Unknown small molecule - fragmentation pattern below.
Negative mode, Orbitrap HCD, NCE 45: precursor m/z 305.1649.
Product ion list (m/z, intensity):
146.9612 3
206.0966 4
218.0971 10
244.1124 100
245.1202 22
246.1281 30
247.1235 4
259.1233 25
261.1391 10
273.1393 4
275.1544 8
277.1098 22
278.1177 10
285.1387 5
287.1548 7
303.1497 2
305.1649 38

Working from [M-H]-: M = 305.1649 + 1.0073 = 306.1722 Da.
Accurate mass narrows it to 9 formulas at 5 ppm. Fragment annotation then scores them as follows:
C12H26N4O3S -1.3 ppm, 82%
C13H19FN8 +1.7 ppm, 77%
C10H20F2N8O -2.1 ppm, 80%
C12H23F5N2O -2.9 ppm, 85%
C20H22N2O -3.4 ppm, 85%
Result: C20H22N2O (-3.4 ppm, RDBE 11). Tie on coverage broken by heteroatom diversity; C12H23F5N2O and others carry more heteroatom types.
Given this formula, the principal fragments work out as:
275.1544 C19H19N2-, loss of formaldehyde (CH2O)
261.1391 C18H17N2-, loss of C2H4O
259.1233 C18H15N2-, loss of C2H6O
246.1281 C18H16N-, loss of C2H5NO
245.1202 C18H15N-, loss of C2H6NO
244.1124 C18H14N-, loss of C2H7NO
218.0971 C16H12N-, loss of C4H9NO
To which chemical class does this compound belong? Indoles and derivatives / Carbazoles
Compound: CASIN. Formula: C20H22N2O. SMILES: OCCNC1CCCc2c1[nH]c1ccc(-c3ccccc3)cc21.
FYI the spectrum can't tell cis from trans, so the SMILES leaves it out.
